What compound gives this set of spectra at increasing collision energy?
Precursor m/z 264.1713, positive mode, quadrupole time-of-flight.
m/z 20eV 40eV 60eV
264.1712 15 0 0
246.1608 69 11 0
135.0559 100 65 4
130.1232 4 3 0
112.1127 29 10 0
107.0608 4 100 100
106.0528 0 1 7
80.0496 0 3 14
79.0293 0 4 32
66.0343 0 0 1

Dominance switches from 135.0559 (C7H7N2O+) to 107.0608 (C6H7N2+) across the collision energy range.
- What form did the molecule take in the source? [M+H]+
- Provide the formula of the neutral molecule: C14H21N3O2
- Best-matching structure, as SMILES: O=C(CCc1cnccn1)N1CCCCCC1CO
